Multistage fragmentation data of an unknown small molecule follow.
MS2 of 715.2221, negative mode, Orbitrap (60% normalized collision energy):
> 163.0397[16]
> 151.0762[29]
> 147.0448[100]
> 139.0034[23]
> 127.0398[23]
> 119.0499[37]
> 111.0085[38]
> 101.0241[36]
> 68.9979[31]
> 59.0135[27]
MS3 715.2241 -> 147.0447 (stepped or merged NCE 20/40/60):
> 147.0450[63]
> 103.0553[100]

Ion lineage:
C35H39O16- -(C26H32O14)-> C9H7O2-
1. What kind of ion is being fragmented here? [M+HCOO]-
2. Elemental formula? C34H38O14
3. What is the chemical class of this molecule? Terpene glycosides
4. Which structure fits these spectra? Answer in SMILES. COC(=O)C1=COC(OC2OC(CO)C(O)C(O)C2O)C(=CCOC(=O)C=Cc2ccccc2)C1CC(=O)OCCc1ccc(O)cc1
